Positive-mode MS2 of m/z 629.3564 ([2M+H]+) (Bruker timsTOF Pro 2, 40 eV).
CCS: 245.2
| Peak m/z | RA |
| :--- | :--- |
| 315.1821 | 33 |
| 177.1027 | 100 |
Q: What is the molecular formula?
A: C17H22N4O2
Q: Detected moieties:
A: amide; pyridine; morpholine; pyrazole
Q: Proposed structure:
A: c1(C2COCCN2C(=O)c2ncc(C)cc2C)c(C)n[nH]c1C
